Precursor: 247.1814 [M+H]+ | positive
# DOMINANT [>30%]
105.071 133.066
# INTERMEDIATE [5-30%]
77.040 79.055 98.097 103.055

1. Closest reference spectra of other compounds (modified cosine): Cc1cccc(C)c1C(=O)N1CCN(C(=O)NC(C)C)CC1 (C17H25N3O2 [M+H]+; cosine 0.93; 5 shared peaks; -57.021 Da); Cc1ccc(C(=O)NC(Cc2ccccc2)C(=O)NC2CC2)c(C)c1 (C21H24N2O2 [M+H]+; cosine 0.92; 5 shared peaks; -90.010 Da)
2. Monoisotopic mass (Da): 246.1732
3. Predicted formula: C15H22N2O
4. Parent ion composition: C15H23N2O+
5. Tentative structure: Cc1ccc(C)c(C(=O)NC2CNCCC2C)c1
6. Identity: 2,5-dimethyl-N-(4-methylpiperidin-3-yl)benzamide
7. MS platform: Bruker timsTOF Pro 2
8. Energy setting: 40 eV
9. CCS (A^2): 163.0
